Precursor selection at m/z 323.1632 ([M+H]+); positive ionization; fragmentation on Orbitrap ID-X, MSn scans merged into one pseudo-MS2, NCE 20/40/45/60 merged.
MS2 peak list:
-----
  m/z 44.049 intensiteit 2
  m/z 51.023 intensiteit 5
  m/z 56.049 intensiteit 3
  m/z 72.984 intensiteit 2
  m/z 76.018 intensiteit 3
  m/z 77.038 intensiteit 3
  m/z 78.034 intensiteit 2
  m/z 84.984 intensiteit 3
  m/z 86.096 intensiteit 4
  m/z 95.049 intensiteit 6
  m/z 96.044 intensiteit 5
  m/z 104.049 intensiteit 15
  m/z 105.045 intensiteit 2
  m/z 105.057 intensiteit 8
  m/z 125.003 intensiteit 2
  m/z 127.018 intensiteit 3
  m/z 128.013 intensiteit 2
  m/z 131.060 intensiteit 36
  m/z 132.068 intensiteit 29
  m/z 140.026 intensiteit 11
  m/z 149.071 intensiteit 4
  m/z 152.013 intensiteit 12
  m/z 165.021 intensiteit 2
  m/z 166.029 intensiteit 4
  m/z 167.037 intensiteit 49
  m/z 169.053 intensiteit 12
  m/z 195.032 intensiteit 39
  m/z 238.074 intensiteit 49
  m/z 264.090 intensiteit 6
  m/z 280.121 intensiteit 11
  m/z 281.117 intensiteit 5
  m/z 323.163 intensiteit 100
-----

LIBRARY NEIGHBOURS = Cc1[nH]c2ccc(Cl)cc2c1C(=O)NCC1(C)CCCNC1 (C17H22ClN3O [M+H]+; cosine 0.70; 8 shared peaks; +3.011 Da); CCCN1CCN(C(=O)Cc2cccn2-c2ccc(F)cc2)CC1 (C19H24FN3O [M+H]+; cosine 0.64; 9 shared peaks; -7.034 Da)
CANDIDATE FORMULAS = C16H23ClN4O (-0.4 ppm), C21H22O3 (-3.0 ppm), C12H24FN4O3P (-3.4 ppm); 19 CHNOPSFCl formulas within 5 ppm
FORMULA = C16H23ClN4O
PRECURSOR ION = C16H24ClN4O+
FRAGMENTS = 238.074 C11H13ClN3O+; 195.032 C9H8ClN2O+; 167.037 C8H8ClN2+
SMILES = CC(C)N1CCN(C(=O)c2cc(NC3CC3)ncc2Cl)CC1
